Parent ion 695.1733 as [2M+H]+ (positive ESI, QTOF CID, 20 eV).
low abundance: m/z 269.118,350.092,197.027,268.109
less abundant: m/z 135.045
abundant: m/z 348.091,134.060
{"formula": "C17H17NO5S", "rdbe": "10", "smiles": "O=C(O)c1cccc(CNS(=O)(=O)c2ccc3c(c2)CCCO3)c1"}
